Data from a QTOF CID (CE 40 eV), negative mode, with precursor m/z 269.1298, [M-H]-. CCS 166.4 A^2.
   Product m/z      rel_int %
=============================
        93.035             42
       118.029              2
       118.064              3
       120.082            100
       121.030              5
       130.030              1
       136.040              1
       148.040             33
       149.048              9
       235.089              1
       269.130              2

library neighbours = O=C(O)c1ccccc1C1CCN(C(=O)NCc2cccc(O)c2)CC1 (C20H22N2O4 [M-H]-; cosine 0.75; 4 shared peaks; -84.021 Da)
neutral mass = 270.1368
formula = C16H18N2O2
smiles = c1(C(=O)NCC(C)(C)c2ccncc2)ccccc1O
